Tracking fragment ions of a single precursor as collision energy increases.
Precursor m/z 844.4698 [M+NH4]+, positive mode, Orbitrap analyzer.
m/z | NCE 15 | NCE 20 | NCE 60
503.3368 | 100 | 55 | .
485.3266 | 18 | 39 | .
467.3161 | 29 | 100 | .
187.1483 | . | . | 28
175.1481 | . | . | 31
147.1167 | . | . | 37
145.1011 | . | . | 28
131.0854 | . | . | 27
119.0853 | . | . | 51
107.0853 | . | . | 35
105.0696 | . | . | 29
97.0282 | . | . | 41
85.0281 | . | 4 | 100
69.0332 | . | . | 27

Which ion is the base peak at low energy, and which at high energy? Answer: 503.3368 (C30H47O6+) and 85.0281 (C4H5O2+), respectively.
1. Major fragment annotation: 503.3368 C30H47O6+, 485.3266 C30H45O5+, 467.3161 C30H43O4+, 187.1483 C14H19+, 175.1481 C13H19+, 147.1167 C11H15+, 145.1011 C11H13+, 131.0854 C10H11+
2. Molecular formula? C42H66O16
3. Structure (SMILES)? CC1CCC2(C(=O)OC3OC(COC4OC(CO)C(O)C(O)C4O)C(O)C(O)C3O)CCC3(C)C(=CCC4C5(C)CCC(O)C(C)(C(=O)O)C5CCC43C)C2C1(C)O
